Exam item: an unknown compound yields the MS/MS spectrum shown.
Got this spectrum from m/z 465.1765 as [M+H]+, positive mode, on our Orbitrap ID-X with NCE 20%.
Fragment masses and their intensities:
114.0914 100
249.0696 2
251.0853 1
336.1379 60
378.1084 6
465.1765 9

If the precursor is [M+H]+, then M = 465.1765 - 1.0073 = 464.1692 Da.
Of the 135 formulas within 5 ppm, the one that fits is C22H26F2N4O3S (-0.3 ppm, RDBE 11).
Assign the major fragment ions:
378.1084 C18H18F2N3O2S+, loss of morpholine (C4H9NO)
336.1379 C16H22N3O3S+, loss of C6H5F2N
114.0914 C6H12NO+, loss of C16H15F2N3O2S
For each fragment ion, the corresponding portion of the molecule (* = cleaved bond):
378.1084 *CCn1c2c(c(SCC(=O)Nc3ccc(F)c(F)c3)nc1=O)CCCC2
336.1379 *C(=O)CSc1nc(=O)n(CCN2CCOCC2)c2c1CCCC2
114.0914 *CCN1CCOCC1
Compound: N(C(=O)CSc1nc(=O)n(CCN2CCOCC2)c2c1CCCC2)c1ccc(F)c(F)c1; Formula: C22H26F2N4O3S
